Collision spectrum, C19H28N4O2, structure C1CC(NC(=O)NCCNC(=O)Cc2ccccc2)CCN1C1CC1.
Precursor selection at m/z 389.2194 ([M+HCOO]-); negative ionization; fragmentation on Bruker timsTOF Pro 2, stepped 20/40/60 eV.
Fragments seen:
# m/e,Height,ion
91.0562,267,C7H7-
177.1034,510,C10H13N2O-
203.0805,58,
343.2148,1000,C19H27N4O2-
389.2217,237,
CCS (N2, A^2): 203.7
